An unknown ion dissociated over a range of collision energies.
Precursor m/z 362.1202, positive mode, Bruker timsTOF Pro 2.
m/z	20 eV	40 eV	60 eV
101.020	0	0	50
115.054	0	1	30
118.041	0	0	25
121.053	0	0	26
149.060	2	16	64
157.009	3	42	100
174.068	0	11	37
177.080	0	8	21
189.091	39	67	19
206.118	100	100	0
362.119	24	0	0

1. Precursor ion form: [M+H]+
2. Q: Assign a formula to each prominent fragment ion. 206.118 C12H16NO2+, 189.091 C12H13O2+, 118.041 C8H6O+, 115.054 C9H7+
3. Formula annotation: C19H17F2NO4
4. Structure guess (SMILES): c12cc(C(NC(=O)c3c(O)cc(F)cc3F)C3CC3)ccc1OCCO2
